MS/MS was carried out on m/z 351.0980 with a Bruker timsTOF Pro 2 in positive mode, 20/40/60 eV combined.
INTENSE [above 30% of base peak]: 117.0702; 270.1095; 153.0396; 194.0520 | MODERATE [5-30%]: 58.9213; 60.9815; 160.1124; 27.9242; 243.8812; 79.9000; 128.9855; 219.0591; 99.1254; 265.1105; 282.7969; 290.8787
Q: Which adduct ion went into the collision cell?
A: [M+NH4]+
Q: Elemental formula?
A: C17H13F2NO2S
Q: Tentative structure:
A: C#Cc1cc(F)c(NS(=O)(=O)c2ccc3c(c2)CCC3)c(F)c1
